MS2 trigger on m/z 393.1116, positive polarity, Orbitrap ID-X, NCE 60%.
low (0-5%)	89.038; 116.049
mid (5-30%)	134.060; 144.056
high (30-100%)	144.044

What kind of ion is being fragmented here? [M+H]+. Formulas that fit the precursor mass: C21H17ClN4O2 (+0.8 ppm), C10H20Cl2F2N8O2 (-2.8 ppm), C16H25O7PS (-3.9 ppm), C14H19F2N4O5P (-4.6 ppm); 92 CHNOPSFCl formulas within 5 ppm. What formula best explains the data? C21H17ClN4O2. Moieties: amide; benzene ring; indole; pyrrolidine; aryl chloride. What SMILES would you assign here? O=C(c1cccc2[nH]ccc12)N1CCCC1c1nc(-c2cccc(Cl)c2)no1. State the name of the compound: 4-{2-[3-(3-CHLOROPHENYL)-1,2,4-OXADIAZOL-5-YL]PYRROLIDINE-1-CARBONYL}-1H-INDOLE.
